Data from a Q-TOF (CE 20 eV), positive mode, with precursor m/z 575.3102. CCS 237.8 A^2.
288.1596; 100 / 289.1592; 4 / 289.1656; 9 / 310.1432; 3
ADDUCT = [2M+H]+
FORMULA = C17H21NO3
FRAGMENTS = 288.1596 C17H22NO3+
GROUPS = amide; alcohol; methoxy; benzene ring; pyrrolidine
SMILES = COc1cccc(C2CC(O)CN2C(=O)C=C2CCC2)c1
